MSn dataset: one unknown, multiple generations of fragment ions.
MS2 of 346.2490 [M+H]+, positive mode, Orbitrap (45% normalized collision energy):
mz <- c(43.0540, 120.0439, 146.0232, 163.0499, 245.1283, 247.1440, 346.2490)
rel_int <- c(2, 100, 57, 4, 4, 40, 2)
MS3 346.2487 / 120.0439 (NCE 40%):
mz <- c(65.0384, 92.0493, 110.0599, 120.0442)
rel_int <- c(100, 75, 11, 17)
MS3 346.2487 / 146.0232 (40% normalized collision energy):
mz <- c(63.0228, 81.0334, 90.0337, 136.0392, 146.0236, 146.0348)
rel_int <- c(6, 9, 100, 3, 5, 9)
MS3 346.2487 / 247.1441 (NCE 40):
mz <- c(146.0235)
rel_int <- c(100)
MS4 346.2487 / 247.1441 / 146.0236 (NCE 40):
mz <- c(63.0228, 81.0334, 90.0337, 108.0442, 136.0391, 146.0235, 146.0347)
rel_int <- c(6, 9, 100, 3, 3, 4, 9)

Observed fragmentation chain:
C20H32N3O2+, minus C13H26N2O gives C7H6NO+
C20H32N3O2+, minus C12H28N2 gives C8H4NO2+
C20H32N3O2+, minus C6H13N gives C14H19N2O2+, minus C6H15N gives C8H4NO2+
Question: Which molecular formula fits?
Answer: C20H31N3O2
Question: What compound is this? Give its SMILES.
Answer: C1(NC(=O)Nc2ccc(C(=O)N(CCC)CCC)cc2)CCCCC1
